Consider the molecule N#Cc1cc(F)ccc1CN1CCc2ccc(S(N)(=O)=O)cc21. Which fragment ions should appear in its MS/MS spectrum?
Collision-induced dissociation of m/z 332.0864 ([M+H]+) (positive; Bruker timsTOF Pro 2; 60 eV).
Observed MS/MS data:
89.039:63 90.047:96 91.054:81 107.029:118 116.050:153 117.058:999 131.073:43 132.045:40 133.076:134 134.040:348 134.061:62 180.012:57 197.040:52 198.046:58 249.083:42
